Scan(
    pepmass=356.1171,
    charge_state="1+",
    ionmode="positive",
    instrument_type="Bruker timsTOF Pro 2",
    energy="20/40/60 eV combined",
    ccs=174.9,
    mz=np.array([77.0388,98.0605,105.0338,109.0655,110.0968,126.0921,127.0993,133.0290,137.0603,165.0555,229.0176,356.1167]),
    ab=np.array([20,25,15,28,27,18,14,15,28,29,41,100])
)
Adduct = [M+H]+
Neutral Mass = 355.1090
Precursor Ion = C16H22NO6S+
Fragments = 229.0176 C9H9O5S+; 165.0555 C9H9O3+; 109.0655 C7H9O+
Diagnostic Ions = 77.0388 = phenyl
Formula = C16H21NO6S
Rdbe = 7
Groups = carboxylic acid; methoxy; sulfonamide; benzene ring; morpholine
Smiles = COc1ccc(S(=O)(=O)N2CCOC3CCCC32)cc1CC(=O)O
